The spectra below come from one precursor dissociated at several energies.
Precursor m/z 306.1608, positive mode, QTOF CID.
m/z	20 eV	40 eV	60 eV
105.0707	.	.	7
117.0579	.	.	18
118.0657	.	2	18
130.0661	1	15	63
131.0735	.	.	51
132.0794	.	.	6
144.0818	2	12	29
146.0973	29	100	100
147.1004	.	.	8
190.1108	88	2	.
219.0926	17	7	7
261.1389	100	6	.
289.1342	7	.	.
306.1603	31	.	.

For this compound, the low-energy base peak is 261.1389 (C18H17N2+) and the high-energy base peak is 146.0973 (C10H12N+).
ADDUCT	[M+H]+
FRAGMENTS	261.1389 C18H17N2+; 219.0926 C15H11N2+; 190.1108 C11H14N2O+; 146.0973 C10H12N+; 144.0818 C10H10N+; 131.0735 C9H9N+; 130.0661 C9H8N+; 118.0657 C8H8N+
FORMULA	C19H19N3O
SMILES	CC1CC(C(N)=O)c2ccccc2N1Cc1ccccc1C#N
